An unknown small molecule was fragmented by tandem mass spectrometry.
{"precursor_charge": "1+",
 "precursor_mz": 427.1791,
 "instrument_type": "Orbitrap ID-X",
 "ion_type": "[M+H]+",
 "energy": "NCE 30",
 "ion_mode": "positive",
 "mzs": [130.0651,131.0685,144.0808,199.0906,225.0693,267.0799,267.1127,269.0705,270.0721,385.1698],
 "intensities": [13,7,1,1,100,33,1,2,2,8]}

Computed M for [M+H]+: 427.1791 - 1.0073 = 426.1718
84 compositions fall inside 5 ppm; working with C22H26N4O3S (-1.7 ppm; RDBE 12).
Reading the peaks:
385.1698 C20H25N4O2S+, loss of ketene (C2H2O)
267.0799 C12H15N2O3S+, loss of C10H12N2
225.0693 C10H13N2O2S+, loss of C12H14N2O
130.0651 C9H8N+, loss of C13H19N3O3S; indolylmethyl (quinolinium)
Bond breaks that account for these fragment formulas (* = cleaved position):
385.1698 *N(CC1CCCO1)c1nc(C)c(C(=O)NCCc2c[nH]c3ccccc23)s1
267.0799 *C(=O)c1sc(N(CC2CCCO2)C(C)=O)nc1C
130.0651 *Cc1c[nH]c2ccccc12
The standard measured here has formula C22H26N4O3S and structure CC(=O)N(CC1CCCO1)c1nc(C)c(C(=O)NCCc2c[nH]c3ccccc23)s1.
